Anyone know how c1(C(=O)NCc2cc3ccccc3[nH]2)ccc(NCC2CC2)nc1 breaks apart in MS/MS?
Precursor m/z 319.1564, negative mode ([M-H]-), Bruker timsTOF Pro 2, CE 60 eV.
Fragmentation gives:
+++ (> 30 %) at m/z 116.050 [C8H6N-],147.092 [C9H11N2-].
++ (5–30 %) at m/z 93.045 [C5H5N2-],145.076 [C9H9N2-].
Ion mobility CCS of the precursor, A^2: 191.7
